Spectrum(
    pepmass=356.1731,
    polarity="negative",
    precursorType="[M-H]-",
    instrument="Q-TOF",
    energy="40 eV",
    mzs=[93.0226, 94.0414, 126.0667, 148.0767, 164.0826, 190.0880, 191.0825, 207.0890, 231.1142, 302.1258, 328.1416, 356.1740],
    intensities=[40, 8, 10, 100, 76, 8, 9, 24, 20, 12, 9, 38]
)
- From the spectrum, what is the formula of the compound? C18H23N5O3
- In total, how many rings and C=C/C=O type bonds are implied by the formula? 10
- Which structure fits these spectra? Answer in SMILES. COCc1nc2n(n1)CC(NC(=O)c1ccnc(OC3CCC3)c1)CC2
